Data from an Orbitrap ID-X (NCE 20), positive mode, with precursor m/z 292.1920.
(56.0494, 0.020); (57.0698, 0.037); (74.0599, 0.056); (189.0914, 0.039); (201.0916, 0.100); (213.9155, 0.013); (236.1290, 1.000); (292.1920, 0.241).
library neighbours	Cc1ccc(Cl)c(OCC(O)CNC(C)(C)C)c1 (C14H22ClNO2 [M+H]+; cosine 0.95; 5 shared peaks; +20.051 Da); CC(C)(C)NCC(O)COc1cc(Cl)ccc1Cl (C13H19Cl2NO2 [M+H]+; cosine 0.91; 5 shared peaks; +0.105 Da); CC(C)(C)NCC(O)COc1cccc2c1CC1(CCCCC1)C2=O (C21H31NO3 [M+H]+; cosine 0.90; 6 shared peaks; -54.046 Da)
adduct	[M+H]+
neutral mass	291.1834
candidate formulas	C14H26FNO4 (+0.5 ppm), C10H25N7OS (+2.0 ppm), C15H22FN5 (-4.1 ppm), C17H25NO3 (+4.4 ppm)
formula	C17H25NO3
fragments	236.1290 C13H18NO3+, 201.0916 C13H13O2+, 74.0599 C3H8NO+
rdbe	6
class	Benzenoids > Tetralins
groups	ketone; alcohol; secondary amine; benzene ring
smiles	CC(C)(C)NCC(O)COc1cccc2c1CCCC2=O
name	Levobunolol
